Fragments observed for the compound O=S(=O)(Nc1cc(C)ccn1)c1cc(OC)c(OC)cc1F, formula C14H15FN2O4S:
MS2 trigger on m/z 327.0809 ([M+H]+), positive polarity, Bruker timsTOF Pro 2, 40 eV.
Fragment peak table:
[80.050, 288]
[81.058, 252]
[108.069, 1000]
[141.035, 407]
[143.051, 318]
[155.051, 472]
[156.058, 493]
[171.046, 384]
Collision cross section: 173.5
